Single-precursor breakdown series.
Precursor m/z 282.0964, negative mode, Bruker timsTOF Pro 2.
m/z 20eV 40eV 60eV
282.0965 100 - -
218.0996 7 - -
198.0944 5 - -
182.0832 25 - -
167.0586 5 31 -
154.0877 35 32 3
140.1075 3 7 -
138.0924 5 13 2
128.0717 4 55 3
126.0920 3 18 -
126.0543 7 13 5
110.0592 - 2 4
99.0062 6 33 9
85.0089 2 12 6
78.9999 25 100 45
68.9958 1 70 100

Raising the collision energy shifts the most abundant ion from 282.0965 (C11H15F3NO4-) to 68.9958 (CF3-).
1. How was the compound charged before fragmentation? [M-H]-
2. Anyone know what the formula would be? C11H16F3NO4
3. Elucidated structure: CC(OCC(F)(F)F)C(=O)N1CCCCC1C(=O)O
4. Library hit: 1-[2-(2,2,2-trifluoroethoxy)propanoyl]piperidine-2-carboxylic acid
